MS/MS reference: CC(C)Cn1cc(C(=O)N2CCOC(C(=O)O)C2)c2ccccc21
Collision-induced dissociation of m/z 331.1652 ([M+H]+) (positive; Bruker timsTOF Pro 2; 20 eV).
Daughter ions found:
-----
m/z 200.108 | rel_int 100 | assignment C13H14NO+
m/z 331.166 | rel_int 73 | assignment C18H23N2O4+
m/z 130.051 | rel_int 6 | assignment C5H8NO3+
m/z 285.161 | rel_int 6 | assignment C17H21N2O2+
m/z 158.046 | rel_int 2 | assignment C6H8NO4+
-----
